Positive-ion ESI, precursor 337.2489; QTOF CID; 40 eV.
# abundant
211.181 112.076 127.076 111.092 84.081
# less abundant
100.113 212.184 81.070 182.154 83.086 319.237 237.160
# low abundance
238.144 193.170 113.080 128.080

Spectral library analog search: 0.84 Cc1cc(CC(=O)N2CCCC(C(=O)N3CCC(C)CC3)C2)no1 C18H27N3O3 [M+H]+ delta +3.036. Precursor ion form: [M+H]+. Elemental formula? C19H32N2O3. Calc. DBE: 5. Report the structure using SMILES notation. CC1CC(C(=O)N2CCCC(C(=O)NC3CCCCC3)C2)CCO1.
